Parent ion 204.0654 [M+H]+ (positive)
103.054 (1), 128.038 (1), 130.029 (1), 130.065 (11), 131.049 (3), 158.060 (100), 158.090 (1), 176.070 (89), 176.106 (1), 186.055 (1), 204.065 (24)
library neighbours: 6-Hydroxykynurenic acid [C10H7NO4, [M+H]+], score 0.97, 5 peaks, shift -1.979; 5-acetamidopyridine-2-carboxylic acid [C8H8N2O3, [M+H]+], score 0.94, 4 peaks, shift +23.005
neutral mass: 203.0582
formula: C11H9NO3
neutral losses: CO (carbon monoxide) to 176.070, CH2O2 (formic acid (or H2O + CO)) to 158.060
smiles: c1(=O)[nH]c(C(=O)O)c(C)c2ccccc12
instrument: Orbitrap ID-X
collision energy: 30% (normalized)
